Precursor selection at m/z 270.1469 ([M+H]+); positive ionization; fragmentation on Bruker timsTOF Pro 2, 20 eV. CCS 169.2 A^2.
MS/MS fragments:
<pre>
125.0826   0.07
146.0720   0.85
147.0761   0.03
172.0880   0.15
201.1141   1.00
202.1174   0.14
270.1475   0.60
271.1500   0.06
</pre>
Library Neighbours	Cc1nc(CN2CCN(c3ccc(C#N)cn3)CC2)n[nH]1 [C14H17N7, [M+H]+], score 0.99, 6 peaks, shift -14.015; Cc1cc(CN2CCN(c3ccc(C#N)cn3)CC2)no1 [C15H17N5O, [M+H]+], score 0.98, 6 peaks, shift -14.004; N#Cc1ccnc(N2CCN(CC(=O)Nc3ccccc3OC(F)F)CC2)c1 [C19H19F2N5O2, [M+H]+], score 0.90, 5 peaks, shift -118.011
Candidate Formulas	C10H24FN3S2 (+0.2 ppm), C13H15N7 (+2.7 ppm), C9H23N3O4S (-4.8 ppm), C10H19N7S (-9.8 ppm); 18 CHNOPSFCl formulas within 10 ppm
Formula	C13H15N7
Smiles	N#Cc1ccnc(N2CCN(Cc3nc[nH]n3)CC2)c1
